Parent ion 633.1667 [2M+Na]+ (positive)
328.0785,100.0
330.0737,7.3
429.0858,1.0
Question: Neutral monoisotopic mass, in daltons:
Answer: 305.0886
Question: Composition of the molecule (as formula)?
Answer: C16H16FNO2S
Question: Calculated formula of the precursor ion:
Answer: C32H32F2N2NaO4S2+
Question: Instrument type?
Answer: Bruker timsTOF Pro 2
Question: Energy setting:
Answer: 40 eV
Question: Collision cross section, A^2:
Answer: 238.2
